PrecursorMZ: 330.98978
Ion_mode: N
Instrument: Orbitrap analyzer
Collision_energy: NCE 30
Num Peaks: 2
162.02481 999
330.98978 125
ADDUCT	[M-H]-
FORMULA	C15H13BrN2S
PRECURSOR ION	C15H12BrN2S-
SMILES	Cc1ccc2nc(SCc3ccc(Br)cc3)[nH]c2c1
